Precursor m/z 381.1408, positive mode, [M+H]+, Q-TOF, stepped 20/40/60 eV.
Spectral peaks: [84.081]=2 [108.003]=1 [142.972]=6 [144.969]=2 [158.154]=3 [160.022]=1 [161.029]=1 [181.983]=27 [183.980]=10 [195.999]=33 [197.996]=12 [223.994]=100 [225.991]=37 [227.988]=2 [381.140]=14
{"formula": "C19H25ClN2O2S", "groups": "amide; benzene ring; piperidine; thiazole; aryl chloride", "smiles": "CC(C)COC1CCN(C(=O)CCc2nc3cc(Cl)ccc3s2)CC1"}
